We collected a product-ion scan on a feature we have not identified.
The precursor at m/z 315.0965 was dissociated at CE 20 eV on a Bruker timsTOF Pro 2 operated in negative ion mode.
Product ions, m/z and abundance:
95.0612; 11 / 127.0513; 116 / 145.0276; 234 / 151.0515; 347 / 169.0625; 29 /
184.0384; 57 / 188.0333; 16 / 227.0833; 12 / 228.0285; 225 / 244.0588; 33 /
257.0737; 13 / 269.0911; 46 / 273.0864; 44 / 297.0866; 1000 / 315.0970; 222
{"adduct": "[M-H]-", "formula": "C14H15F3N2O3", "smiles": "CC1(O)CN(C(=O)CNC(=O)c2ccccc2C(F)(F)F)C1"}
